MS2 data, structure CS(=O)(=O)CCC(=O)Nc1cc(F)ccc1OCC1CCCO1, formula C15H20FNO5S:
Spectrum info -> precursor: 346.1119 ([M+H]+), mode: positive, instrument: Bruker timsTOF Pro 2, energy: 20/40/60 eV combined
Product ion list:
67.0543 15
73.0283 25
85.0648 100
117.0005 5
128.0511 10
135.0114 42
194.0980 9
212.1087 62
248.1079 6
262.0543 24
266.1197 12
346.1121 27
CCS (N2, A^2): 176.5
